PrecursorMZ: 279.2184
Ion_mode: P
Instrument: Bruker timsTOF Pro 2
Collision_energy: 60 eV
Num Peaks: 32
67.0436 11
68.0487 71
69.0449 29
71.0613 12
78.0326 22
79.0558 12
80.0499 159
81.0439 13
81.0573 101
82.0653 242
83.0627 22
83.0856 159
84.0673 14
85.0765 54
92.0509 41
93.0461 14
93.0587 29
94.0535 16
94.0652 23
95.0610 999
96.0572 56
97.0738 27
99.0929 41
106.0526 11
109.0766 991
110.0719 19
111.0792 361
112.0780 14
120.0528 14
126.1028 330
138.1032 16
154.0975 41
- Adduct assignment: [M+H]+
- Neutral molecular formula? C15H26N4O
- Peak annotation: 111.0792 C7H11O+; 109.0766 C6H9N2+; 95.0610 C5H7N2+
- Name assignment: 2-[cyclohexyl(methyl)amino]-N-(1,3,5-trimethyl-1H-pyrazol-4-yl)acetamide
- Connectivity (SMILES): Cc1nn(C)c(C)c1NC(=O)CN(C)C1CCCCC1
